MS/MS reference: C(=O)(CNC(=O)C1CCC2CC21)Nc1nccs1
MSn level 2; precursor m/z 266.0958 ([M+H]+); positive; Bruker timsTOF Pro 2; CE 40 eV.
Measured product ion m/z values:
peak 77.0383 5 | peak 79.0550 19 | peak 81.0705 92 | peak 101.0173 100 | peak 102.0164 3 | peak 109.0651 5 | peak 110.0974 2 | peak 113.0166 4 | peak 126.9970 23
